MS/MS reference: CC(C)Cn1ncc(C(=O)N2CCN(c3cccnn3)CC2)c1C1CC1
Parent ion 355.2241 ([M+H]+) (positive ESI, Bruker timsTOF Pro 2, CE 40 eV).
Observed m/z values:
strong (>30%): 191.1186 107.0611 135.0563 163.1238
medium (5-30%): 80.0502
